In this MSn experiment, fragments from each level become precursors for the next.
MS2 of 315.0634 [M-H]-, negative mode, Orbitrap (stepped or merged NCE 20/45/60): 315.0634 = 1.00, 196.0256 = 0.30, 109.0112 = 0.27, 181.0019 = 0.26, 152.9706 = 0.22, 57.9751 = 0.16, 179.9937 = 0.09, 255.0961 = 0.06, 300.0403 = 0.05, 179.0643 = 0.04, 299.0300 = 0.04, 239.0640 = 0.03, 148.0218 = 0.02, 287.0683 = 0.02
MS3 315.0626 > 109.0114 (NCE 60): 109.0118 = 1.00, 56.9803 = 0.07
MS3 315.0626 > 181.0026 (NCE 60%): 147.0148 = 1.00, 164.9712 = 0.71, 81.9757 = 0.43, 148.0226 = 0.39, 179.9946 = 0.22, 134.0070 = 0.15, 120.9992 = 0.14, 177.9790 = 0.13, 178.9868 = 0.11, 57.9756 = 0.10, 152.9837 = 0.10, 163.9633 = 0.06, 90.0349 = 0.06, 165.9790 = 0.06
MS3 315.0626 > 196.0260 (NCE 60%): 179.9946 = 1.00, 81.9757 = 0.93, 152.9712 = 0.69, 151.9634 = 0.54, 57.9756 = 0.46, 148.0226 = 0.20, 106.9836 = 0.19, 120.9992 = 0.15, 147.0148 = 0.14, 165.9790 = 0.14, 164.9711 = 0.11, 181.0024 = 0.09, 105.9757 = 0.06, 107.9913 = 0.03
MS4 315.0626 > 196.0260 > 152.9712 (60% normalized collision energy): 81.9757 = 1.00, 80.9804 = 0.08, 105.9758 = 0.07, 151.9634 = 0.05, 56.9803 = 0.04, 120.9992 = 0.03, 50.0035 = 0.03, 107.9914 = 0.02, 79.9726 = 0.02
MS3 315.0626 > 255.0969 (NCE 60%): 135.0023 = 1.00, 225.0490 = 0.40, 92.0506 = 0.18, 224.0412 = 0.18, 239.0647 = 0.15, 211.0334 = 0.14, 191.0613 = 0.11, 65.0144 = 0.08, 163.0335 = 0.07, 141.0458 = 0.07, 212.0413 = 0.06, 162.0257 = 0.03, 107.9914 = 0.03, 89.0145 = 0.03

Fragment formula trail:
C16H15N2OS2- -(COS)-> C15H15N2S-
{"formula": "C16H16N2OS2", "smiles": "CC(C)Cc1csc2[nH]c(=S)n(-c3ccccc3)c(=O)c12", "name": "5-isobutyl-3-phenyl-2-thioxo-2,3-dihydrothieno[2,3-d]pyrimidin-4(1H)-one"}
